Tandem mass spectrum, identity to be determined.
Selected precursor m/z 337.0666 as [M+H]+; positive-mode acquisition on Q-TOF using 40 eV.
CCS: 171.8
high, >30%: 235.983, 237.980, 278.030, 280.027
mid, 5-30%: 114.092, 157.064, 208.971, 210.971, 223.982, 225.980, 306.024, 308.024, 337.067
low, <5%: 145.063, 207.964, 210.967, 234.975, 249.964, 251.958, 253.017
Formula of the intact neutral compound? C14H17BrN4O
Compound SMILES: CNC(=O)C(C)(C)CNc1ccnc2cc(Br)cnc12
Assigned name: 3-[(7-bromo-1,5-naphthyridin-4-yl)amino]-N,2,2-trimethylpropanamide
